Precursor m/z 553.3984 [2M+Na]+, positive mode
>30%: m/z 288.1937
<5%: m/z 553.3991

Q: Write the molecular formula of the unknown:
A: C16H27NO2
Q: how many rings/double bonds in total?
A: 4
Q: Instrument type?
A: Bruker timsTOF Pro 2
Q: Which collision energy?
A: 20/40/60 eV combined
Q: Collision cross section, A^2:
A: 240.0
